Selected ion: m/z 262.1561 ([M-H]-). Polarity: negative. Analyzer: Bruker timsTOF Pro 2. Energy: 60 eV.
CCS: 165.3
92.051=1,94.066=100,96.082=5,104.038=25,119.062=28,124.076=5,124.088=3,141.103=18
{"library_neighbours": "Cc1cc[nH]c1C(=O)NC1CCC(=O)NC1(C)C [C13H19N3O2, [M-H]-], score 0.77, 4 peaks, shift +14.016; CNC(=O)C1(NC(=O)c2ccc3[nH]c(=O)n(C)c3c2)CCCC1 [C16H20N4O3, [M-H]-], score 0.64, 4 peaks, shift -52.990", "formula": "C14H21N3O2", "precursor_ion": "C14H20N3O2-", "fragments": "141.103 C7H13N2O-; 124.076 C7H10NO-; 119.062 C7H7N2-; 104.038 C6H4N2-; 96.082 C6H10N-; 94.066 C6H8N-", "smiles": "CCc1[nH]ccc1C(=O)NC1(C(N)=O)CCCCC1"}
